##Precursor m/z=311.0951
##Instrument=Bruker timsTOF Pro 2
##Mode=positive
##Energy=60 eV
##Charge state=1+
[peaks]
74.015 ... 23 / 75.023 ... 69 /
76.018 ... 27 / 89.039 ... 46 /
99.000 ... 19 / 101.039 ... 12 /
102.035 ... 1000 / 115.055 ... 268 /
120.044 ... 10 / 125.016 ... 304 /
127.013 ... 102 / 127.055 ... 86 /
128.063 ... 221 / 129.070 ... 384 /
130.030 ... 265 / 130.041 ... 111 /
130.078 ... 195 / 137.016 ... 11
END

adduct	[M+H]+
formula	C18H15ClN2O
smiles	N#Cc1ccc(C(=O)N2CCCC2c2ccc(Cl)cc2)cc1
name	4-[2-(4-chlorophenyl)pyrrolidine-1-carbonyl]benzonitrile
